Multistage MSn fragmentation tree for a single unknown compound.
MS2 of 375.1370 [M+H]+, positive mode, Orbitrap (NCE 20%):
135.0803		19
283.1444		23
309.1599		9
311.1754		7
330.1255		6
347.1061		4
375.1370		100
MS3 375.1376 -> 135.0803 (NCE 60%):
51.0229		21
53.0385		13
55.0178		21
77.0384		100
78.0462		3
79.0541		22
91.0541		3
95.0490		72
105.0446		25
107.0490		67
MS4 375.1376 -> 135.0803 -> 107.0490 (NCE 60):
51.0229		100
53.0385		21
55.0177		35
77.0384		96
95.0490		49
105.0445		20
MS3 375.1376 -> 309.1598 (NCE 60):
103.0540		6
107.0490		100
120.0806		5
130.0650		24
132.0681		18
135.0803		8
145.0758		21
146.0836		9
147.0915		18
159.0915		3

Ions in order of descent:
C19H23N2O4S+ -(C10H12N2O3S)-> C9H11O+ -(C2H4)-> C7H7O+
C19H23N2O4S+ -(H2O2S)-> C19H21N2O2+
Question: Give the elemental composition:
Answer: C19H22N2O4S
Question: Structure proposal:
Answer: CCOc1ccc(CC(=O)Nc2ccc(N3CCCS3(=O)=O)cc2)cc1
